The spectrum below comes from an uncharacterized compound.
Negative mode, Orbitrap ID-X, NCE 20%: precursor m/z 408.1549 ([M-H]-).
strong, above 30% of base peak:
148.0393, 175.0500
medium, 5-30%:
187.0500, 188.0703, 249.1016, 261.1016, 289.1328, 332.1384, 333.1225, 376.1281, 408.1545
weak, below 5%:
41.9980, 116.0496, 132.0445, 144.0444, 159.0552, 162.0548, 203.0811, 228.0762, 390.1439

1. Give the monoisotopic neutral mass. 409.1638
2. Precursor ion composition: C22H22N3O5-
3. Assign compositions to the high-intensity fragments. 332.1384 C20H18N3O2-, 175.0500 C9H7N2O2-, 148.0393 C8H6NO2-
4. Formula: C22H23N3O5
5. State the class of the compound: Carboxylic acids and derivatives / Amino acids, peptides, and analogues
6. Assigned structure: COC(=O)C(Cc1ccccc1)NC(=O)CCC1NC(=O)c2ccccc2NC1=O
